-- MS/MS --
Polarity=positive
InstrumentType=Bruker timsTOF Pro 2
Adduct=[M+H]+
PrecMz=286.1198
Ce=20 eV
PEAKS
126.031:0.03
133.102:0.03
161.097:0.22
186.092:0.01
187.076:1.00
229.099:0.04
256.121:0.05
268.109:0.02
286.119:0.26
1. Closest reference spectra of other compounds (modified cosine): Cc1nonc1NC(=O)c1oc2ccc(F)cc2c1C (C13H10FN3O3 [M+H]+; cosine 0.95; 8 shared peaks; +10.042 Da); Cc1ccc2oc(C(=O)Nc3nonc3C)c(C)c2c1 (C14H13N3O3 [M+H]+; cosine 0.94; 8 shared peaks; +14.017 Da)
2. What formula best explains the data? C15H15N3O3
3. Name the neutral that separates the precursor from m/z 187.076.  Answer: C3H5N3O
4. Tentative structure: c1c(C)c(C)cc2c(C)c(C(=O)Nc3nonc3C)oc12
